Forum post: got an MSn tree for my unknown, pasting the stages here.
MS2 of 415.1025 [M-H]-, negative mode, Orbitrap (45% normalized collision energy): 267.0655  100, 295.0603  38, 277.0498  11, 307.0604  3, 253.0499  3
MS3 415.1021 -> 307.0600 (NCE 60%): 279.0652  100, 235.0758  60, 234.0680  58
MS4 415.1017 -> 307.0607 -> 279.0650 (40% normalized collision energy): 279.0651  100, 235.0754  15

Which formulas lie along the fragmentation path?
C21H19O9- -(C3H8O4)-> C18H11O5- -(CO)-> C17H11O4-
{"formula": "C21H20O9", "class": "Isoflavonoids / Isoflavonoid C-glycosides", "np_class": "Shikimates and Phenylpropanoids; Isoflavonoids", "smiles": "O=c1c(-c2ccc(O)cc2)coc2c(C3OC(CO)C(O)C(O)C3O)c(O)ccc12", "name": "Puerarin", "main_genus": "Pueraria"}
